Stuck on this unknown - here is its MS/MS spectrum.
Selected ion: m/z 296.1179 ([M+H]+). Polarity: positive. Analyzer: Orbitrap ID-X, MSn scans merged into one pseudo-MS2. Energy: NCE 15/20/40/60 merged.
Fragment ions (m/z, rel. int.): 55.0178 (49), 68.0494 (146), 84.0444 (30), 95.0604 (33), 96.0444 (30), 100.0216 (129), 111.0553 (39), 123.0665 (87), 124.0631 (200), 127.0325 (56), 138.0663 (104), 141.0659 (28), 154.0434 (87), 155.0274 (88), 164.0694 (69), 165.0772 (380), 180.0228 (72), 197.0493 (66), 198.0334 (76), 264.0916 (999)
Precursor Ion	C12H18N5O2S+
Formula	C12H17N5O2S
Groups	methoxy, pyrimidine
Smiles	COC(C)(C)c1nsc(NCc2nc(C)cc(=O)[nH]2)n1
